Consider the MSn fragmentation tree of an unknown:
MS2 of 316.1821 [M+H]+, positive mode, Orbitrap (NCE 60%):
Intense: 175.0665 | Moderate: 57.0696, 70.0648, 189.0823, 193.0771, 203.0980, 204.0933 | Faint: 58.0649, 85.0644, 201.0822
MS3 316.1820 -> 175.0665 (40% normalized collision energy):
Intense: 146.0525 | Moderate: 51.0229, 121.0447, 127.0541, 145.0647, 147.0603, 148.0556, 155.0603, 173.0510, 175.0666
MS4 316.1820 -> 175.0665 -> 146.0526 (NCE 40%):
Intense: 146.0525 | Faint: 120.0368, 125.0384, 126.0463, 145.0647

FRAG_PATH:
C18H23FN3O+ -(C8H15NO)-> C10H8FN2+ -(HN2)-> C10H7F+
Question: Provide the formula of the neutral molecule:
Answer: C18H22FN3O
Question: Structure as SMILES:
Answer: CCCCC(=O)N1CCCn2nc(-c3ccc(F)cc3)cc2C1
Question: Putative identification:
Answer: 1-[2-(4-FLUOROPHENYL)-4H,5H,6H,7H,8H-PYRAZOLO[1,5-A][1,4]DIAZEPIN-5-YL]PENTAN-1-ONE
